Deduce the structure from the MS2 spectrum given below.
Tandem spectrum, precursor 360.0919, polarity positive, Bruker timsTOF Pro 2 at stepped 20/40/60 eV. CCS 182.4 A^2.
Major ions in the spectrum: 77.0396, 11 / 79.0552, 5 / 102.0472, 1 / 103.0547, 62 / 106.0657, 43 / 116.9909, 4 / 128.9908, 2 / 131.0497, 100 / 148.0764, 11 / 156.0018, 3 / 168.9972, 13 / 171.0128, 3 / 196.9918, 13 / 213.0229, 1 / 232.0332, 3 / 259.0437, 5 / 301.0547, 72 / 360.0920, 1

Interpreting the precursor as [M+H]+ gives M = 360.0919 - 1.0073, i.e. 359.0846 Da.
Neutral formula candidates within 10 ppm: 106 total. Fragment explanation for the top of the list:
C19H19ClNO2P +1.2 ppm, 99%
C11H14F5N5OS +2.0 ppm, 99%
C18H15ClFN3O2 +2.6 ppm, 100%
C11H17N7O3S2 +3.3 ppm, 99%
With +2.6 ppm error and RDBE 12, C18H15ClFN3O2 fits the fragments better than the alternatives.
Here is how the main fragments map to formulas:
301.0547 C16H11ClFN2O+, loss of C2H5NO
196.9918 C8H3ClFN2O+, loss of C10H13NO
168.9972 C7H3ClFN2+, loss of C11H13NO2
106.0657 C7H8N+, loss of C11H8ClFN2O2
103.0547 C8H7+, loss of C10H9ClFN3O2
Annotated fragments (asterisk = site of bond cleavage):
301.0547 *C(Cc1nc(-c2ccc(F)cc2Cl)no1)c1ccccc1
196.9918 *c1nc(-c2ccc(F)cc2Cl)no1
106.0657 *NC(*)c1ccccc1
103.0547 *CC(*)c1ccccc1
With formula C18H15ClFN3O2, the structure that explains the spectrum is c1ccccc1C(Cc1nc(-c2ccc(F)cc2Cl)no1)NC(C)=O.
